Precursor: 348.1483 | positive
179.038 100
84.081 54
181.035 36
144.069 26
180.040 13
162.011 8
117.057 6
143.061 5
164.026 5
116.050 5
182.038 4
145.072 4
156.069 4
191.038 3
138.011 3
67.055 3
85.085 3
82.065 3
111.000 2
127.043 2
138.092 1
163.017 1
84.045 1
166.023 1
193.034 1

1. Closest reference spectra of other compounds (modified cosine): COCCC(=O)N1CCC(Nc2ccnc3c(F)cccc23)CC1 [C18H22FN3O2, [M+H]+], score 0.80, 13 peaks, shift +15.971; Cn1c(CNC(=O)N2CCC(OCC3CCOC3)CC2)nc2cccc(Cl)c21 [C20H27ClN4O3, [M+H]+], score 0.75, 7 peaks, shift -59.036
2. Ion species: [M+H]+
3. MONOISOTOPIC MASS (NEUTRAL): 347.1401
4. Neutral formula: C18H22ClN3O2
5. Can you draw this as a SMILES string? COCCC(=O)N1CCC(Nc2ccnc3cc(Cl)ccc23)CC1
6. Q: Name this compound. 1-{4-[(7-chloroquinolin-4-yl)amino]piperidin-1-yl}-3-methoxypropan-1-one
7. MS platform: Bruker timsTOF Pro 2
8. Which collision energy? 60 eV
9. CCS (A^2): 176.1
